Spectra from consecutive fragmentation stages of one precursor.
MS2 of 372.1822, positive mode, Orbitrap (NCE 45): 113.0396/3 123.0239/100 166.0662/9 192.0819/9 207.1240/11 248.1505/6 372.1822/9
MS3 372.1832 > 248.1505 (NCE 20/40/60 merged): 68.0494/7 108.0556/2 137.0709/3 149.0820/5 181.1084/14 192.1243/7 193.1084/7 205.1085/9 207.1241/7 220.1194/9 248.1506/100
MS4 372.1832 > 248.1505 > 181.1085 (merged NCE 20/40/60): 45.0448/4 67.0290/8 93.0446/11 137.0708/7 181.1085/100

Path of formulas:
C19H23FN5O2+ -(C7H5FO)-> C12H18N5O+ -(C4H5N)-> C8H13N4O+
adduct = [M+H]+
formula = C19H22FN5O2
smiles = O=C(c1cccc(F)c1)N1CCN(c2cc(N3CCOCC3)ncn2)CC1
